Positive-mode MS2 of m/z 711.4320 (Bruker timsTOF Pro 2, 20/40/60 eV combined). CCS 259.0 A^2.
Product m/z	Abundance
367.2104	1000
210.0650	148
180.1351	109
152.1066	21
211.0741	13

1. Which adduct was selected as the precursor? [2M+Na]+
2. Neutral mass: 344.2212
3. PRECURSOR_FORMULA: C38H56N8NaO4+
4. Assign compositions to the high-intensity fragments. 367.2104 C19H28N4NaO2+; 210.0650 C12H8N3O+
5. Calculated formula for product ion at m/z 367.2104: C19H28N4NaO2+
6. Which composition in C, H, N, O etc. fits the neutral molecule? C19H28N4O2
7. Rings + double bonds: 8
8. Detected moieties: alcohol; urea; pyridine; pyrrolidine; imidazole
9. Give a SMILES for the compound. CC(C)CC1(CO)CCCN1C(=O)NCCc1cn2ccccc2n1
10. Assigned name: 2-(hydroxymethyl)-N-(2-{imidazo[1,2-a]pyridin-2-yl}ethyl)-2-(2-methylpropyl)pyrrolidine-1-carboxamide
